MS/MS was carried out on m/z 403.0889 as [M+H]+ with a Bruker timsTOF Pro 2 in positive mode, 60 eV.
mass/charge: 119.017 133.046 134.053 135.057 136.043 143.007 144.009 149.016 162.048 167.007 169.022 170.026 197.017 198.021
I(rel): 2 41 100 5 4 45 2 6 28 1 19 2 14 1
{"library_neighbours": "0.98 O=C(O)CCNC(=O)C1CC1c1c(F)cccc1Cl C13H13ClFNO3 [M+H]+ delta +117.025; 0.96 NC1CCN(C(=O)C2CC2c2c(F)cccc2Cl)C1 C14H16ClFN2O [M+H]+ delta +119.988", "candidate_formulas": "C17H20ClFN2O4S (0.0 ppm), C11H15FN10O2S2 (+2.8 ppm), C11H24ClN6O2PS2 (-3.0 ppm), C23H15FN2O2S (-5.5 ppm); 232 CHNOPSFCl formulas within 10 ppm", "formula": "C17H20ClFN2O4S", "smiles": "S1(=O)(=O)CCC(NC(=O)CCNC(=O)C2CC2c2c(F)cccc2Cl)C1"}
